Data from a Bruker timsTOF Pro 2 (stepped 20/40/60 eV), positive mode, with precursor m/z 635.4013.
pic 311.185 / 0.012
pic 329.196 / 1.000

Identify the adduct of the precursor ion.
[2M+Na]+
Neutral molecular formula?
C16H26N4O2
What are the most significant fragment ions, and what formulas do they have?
329.196 C16H26N4NaO2+
